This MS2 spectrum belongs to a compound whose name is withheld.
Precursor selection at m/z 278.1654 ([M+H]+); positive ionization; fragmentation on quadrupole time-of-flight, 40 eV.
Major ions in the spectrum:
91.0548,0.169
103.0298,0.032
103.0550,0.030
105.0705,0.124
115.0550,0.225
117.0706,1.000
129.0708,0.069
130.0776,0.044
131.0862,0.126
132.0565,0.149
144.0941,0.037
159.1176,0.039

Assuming [M+H]+, what neutral mass results? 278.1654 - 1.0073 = 277.1581 Da.
Even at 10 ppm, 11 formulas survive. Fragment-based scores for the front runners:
C18H19N3 +0.8 ppm, 98%
C8H17F2N9 +2.3 ppm, 88%
C15H20FN3O -3.3 ppm, 98%
C17H24ClN -5.8 ppm, 89%
Parsimony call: C18H19N3 (+0.8 ppm, RDBE 11) beats C15H20FN3O, which covers the fragments equally but needs more heteroatom kinds.
Main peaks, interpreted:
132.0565 C7H6N3+, loss of C11H14
131.0862 C10H11+, loss of C8H9N3
129.0708 C10H9+, loss of C8H11N3
117.0706 C9H9+, loss of C9H11N3
115.0550 C9H7+, loss of C9H13N3
105.0705 C8H9+, loss of C10H11N3
91.0548 C7H7+, loss of C11H13N3; benzyl/tropylium
Substructure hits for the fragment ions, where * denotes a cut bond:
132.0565 *CN(*)c1cccc(C#N)n1
131.0862 *c1ccccc1C(*)C(C)C
129.0708 *c1ccccc1C(*)C(C)C
105.0705 *CCc1ccccc1*
The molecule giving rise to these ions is C1CN(c2cccc(C#N)n2)C(C(C)C)c2ccccc21 (C18H19N3).
